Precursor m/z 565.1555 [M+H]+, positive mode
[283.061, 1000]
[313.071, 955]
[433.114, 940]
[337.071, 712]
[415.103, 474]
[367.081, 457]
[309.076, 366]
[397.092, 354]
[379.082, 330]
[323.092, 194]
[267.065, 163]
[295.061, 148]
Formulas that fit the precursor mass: C26H28O14 (+0.6 ppm), C16H34ClN8O6PS2 (+2.4 ppm), C24H27ClF2N8S2 (+4.5 ppm); 378 CHNOPSFCl formulas within 5 ppm. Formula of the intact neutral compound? C26H28O14. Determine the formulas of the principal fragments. 433.114 C21H21O10+, 415.103 C21H19O9+, 397.092 C21H17O8+, 367.081 C20H15O7+, 337.071 C19H13O6+, 313.071 C17H13O6+, 309.076 C18H13O5+, 283.061 C16H11O5+. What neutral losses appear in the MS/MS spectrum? C5H8O4 (an anhydropentose) to 433.114. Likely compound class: Flavonoid glycosides. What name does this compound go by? Isovitexin 2''-O-arabinoside. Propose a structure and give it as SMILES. O=c1cc(-c2ccc(O)cc2)oc2cc(O)c(C3OC(CO)C(O)C(O)C3OC3OCC(O)C(O)C3O)c(O)c12. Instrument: Orbitrap ID-X. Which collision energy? NCE 20/30/60 merged.
